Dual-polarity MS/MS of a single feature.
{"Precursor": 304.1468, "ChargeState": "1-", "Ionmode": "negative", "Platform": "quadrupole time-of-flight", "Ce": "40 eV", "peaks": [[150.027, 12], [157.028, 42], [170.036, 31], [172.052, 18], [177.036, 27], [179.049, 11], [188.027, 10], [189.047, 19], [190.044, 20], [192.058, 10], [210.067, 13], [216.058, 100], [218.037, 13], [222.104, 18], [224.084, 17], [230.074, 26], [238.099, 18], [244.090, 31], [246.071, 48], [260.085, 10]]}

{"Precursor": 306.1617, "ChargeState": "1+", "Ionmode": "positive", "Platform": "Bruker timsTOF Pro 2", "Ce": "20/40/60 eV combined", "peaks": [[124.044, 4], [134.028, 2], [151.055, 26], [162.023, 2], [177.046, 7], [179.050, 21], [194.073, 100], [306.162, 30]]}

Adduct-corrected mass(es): 305.1541 from 304.1468 as [M-H]-; 305.1544 from 306.1617 as [M+H]+.
Formula	C16H20FN3O2
Fragments	from the [M+H]+ precursor, 194.073 C9H9FN3O+, 177.046 C9H6FN2O+
Smiles	c1cc2c(NC3(CCC)CCOC3)ncnc2c(F)c1OC
